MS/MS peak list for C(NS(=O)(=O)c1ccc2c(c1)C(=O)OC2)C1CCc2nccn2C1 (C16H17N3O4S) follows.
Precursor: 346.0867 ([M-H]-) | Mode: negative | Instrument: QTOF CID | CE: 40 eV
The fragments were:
strong (>30%): 118.0657 121.0770 133.0295 196.9914 212.0025 238.1361 346.0877
medium (5-30%): 158.0968
CCS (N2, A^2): 183.2
